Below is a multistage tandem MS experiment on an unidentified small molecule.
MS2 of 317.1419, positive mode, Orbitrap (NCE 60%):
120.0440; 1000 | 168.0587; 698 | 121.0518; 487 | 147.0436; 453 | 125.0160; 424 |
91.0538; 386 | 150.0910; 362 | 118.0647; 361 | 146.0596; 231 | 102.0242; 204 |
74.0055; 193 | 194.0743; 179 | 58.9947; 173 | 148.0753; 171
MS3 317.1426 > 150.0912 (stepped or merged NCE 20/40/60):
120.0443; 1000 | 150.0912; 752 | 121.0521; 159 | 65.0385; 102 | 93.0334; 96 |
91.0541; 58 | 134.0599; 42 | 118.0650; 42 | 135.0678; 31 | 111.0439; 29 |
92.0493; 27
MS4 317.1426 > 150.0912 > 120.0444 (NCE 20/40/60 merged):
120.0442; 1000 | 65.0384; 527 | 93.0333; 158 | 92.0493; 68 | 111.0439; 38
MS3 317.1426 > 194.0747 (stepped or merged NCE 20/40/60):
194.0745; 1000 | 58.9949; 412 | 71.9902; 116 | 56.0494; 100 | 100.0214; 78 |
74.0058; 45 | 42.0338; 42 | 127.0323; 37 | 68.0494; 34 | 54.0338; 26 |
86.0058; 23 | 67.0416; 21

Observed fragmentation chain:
C16H21N4OS+ -(C7H9N3S)-> C9H12NO+ -(C2H6)-> C7H6NO+
C16H21N4OS+ -(C7H9NO)-> C9H12N3S+
1. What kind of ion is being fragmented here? [M+H]+
2. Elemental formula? C16H20N4OS
3. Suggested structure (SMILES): COc1ccccc1N1CCN(c2nnc(C3CC3)s2)CC1
